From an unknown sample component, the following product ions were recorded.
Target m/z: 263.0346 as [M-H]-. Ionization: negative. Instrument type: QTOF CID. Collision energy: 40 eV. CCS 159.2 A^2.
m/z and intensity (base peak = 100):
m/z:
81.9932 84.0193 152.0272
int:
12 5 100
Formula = C11H9ClN4O2
Smiles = O=C(c1nc(=O)[nH][nH]1)N1CCc2c(Cl)cccc21
Name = 5-(4-chloro-2,3-dihydro-1H-indole-1-carbonyl)-2,3-dihydro-1H-1,2,4-triazol-3-one
